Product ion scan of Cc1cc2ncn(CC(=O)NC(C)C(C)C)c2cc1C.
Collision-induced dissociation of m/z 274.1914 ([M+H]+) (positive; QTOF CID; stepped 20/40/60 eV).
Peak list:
| m/z | norm. int. |
| ----- | ----- |
| 274.1924 | 100 |
| 147.0925 | 58 |
| 159.0924 | 27 |
| 204.1138 | 13 |
| 132.0685 | 6 |
| 131.0609 | 4 |
| 187.0874 | 4 |
| 145.0768 | 4 |
| 146.0829 | 2 |
Collision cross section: 173.3
